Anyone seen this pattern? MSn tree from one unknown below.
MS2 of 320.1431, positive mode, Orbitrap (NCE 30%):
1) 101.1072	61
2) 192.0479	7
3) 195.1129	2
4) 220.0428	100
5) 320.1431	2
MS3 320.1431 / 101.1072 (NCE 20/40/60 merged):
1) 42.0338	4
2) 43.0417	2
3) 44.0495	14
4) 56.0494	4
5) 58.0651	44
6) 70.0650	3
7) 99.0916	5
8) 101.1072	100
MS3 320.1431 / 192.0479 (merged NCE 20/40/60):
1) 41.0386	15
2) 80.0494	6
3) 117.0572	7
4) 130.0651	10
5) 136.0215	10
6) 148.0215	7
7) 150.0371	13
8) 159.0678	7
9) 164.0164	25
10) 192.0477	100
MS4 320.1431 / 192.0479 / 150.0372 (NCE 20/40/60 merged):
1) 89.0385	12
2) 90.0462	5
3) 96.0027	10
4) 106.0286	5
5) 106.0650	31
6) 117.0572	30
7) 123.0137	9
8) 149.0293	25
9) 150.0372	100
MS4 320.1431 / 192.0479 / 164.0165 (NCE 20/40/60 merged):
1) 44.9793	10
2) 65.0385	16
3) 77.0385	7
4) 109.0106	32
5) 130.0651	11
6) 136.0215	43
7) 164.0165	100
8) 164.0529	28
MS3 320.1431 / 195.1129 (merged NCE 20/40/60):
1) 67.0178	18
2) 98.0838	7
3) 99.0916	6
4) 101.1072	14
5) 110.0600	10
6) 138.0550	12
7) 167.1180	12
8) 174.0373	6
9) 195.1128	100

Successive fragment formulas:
C16H22N3O2S+, minus C11H9NO2S gives C5H13N2+
C16H22N3O2S+, minus C6H12N2O gives C10H10NOS+, minus C2H2O gives C8H8NS+
C16H22N3O2S+, minus C6H12N2O gives C10H10NOS+, minus C2H4 gives C8H6NOS+
C16H22N3O2S+, minus C6H7NS gives C10H15N2O2+
Question: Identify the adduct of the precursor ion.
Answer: [M+H]+
Question: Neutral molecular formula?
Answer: C16H21N3O2S
Question: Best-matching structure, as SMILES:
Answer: CN1CCN(C(=O)CC2CSc3ccccc3NC2=O)CC1
Question: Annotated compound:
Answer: 3-[2-(4-methyl-1-piperazinyl)-2-oxoethyl]-2,3-dihydro-1,5-benzothiazepin-4(5H)-one
